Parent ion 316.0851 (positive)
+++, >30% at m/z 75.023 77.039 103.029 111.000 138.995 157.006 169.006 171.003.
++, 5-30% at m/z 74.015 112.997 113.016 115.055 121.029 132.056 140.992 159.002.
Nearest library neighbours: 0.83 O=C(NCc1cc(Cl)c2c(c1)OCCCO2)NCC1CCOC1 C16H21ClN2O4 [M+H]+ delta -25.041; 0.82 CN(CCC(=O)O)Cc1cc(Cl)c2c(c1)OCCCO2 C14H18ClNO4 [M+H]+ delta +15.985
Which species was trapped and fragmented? [M+H]+
What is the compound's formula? C16H14ClN3O2
Fragment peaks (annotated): 169.006 C8H6ClO2+, 157.006 C7H6ClO2+, 138.995 C7H4ClO+, 113.016 C6H6Cl+, 111.000 C6H4Cl+, 103.029 C6H3N2+, 77.039 C6H5+, 75.023 C6H3+
Telltale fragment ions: 77.039 = phenyl
Library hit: 6-{[(9-chloro-3,4-dihydro-2H-1,5-benzodioxepin-7-yl)methyl]amino}pyridine-3-carbonitrile
Structure, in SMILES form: c1c(CNc2ccc(C#N)cn2)cc2c(c1Cl)OCCCO2
Instrument: Bruker timsTOF Pro 2
CE: 60 eV
Collision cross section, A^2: 176.5
